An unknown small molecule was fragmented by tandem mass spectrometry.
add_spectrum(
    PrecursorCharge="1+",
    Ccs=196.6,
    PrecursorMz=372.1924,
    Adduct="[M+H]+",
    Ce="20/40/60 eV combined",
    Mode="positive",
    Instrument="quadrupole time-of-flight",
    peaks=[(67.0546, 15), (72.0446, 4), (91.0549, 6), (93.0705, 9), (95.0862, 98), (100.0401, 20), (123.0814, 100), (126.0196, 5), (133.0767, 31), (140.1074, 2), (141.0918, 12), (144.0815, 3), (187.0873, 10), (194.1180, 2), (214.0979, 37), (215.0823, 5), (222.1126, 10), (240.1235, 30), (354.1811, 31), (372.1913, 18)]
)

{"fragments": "354.1811 C20H24N3O3+, 214.0979 C12H12N3O+, 141.0918 C8H13O2+, 133.0767 C8H9N2+, 123.0814 C8H11O+, 100.0401 C4H6NO2+, 95.0862 C7H11+, 67.0546 C5H7+", "formula": "C20H25N3O4", "rdbe": "10", "groups": "carboxylic acid, amide, benzene ring", "smiles": "o1nc(-c2ccc(C)cc2)nc1CCC(=O)NC1CCCCCC1C(=O)O"}
